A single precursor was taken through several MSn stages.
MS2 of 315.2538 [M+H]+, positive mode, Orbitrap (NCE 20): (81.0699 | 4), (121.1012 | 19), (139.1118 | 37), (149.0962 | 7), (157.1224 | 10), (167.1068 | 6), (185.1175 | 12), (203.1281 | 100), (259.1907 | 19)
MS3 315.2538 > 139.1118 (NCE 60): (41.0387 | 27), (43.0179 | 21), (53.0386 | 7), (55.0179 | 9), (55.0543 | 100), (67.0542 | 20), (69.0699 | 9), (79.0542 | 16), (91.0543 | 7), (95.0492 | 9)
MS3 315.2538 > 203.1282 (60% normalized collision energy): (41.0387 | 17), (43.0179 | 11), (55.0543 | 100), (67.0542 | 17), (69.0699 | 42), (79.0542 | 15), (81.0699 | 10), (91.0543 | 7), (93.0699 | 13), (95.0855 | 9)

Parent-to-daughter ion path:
C18H35O4+ -(C9H20O3)-> C9H15O+
C18H35O4+ -(C8H16)-> C10H19O4+
{"formula": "C18H34O4", "name": "Dibutyl sebacate", "smiles": "CCCCOC(=O)CCCCCCCCC(=O)OCCCC"}
